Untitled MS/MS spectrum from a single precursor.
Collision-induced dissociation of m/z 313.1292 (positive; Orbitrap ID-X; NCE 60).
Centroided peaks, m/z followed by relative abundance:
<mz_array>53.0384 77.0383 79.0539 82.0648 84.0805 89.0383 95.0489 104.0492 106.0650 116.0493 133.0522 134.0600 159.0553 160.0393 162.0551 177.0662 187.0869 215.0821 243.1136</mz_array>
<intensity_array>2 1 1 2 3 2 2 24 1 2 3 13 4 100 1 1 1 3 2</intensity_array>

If [M+H]+ is correct, the neutral compound is 313.1292 - 1.0073 = 312.1219 Da.
23 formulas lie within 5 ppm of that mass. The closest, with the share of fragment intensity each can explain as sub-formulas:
C16H16N4O3 -1.0 ppm, 100%
C11H17ClN8O +1.7 ppm, 100%
C10H17N8O2P +2.3 ppm, 100%
Candidate C16H16N4O3 preferred (-1.0 ppm, RDBE 11); candidates such as C11H17ClN8O achieve the same coverage only with more heteroatom kinds.
Assign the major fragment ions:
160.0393 C9H6NO2+, loss of C7H11N3O
159.0553 C9H7N2O+, loss of C7H10N2O2
134.0600 C8H8NO+, loss of C8H9N3O2
104.0492 C7H6N+, loss of C9H11N3O3
Likely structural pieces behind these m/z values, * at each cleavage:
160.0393 *C(=O)c1cc2nc(C)ccc2o1
134.0600 *c1cc2nc(C)ccc2o1
The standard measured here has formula C16H16N4O3 and structure Cc1ccc2oc(C(=O)N3CCCCC3c3ncon3)cc2n1.
